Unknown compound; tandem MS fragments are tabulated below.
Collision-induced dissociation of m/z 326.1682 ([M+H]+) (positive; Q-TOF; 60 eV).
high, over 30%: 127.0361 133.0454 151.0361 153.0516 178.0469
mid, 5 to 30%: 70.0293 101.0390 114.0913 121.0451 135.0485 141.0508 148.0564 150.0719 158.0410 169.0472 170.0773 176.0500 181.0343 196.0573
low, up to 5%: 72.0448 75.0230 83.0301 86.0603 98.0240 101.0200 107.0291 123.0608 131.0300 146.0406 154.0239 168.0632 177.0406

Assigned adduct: [M+H]+. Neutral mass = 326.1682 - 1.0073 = 325.1609 Da.
Candidates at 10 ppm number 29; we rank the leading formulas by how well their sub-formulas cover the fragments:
C16H21F2N3O2 +2.3 ppm, 96%
C11H27N5O2S2 +0.9 ppm, 79%
C13H28ClN3O2S +5.7 ppm, 75%
m/z 133.0454 cannot arise from C11H27N5O2S2, but from C16H21F2N3O2 it is readily C9H6F+.
Consensus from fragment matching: C16H21F2N3O2 (+2.3 ppm error, RDBE 7).
Interpretation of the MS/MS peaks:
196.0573 C10H8F2NO+, loss of C6H14N2O
178.0469 C10H6F2N+, loss of C6H16N2O2
170.0773 C9H10F2N+, loss of C7H12N2O2
153.0516 C9H7F2+, loss of C7H15N3O2
151.0361 C9H5F2+, loss of C7H17N3O2
141.0508 C8H7F2+, loss of C8H15N3O2
133.0454 C9H6F+, loss of C7H16FN3O2
127.0361 C7H5F2+, loss of C9H17N3O2
101.0390 C8H5+, loss of C8H17F2N3O2
Candidate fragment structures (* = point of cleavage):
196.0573 *C(=O)N1CCc2c(F)ccc(F)c2C1
170.0773 *N1CCc2c(F)ccc(F)c2C1
153.0516 *CCc1c(F)ccc(F)c1C*
151.0361 *CCc1c(F)ccc(F)c1C*
Annotated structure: 3-[(5,8-difluoro-1,2,3,4-tetrahydroisoquinoline-2-carbonyl)amino]-N-propylpropanamide (C16H21F2N3O2), C(=O)(NCCC(=O)NCCC)N1CCc2c(F)ccc(F)c2C1
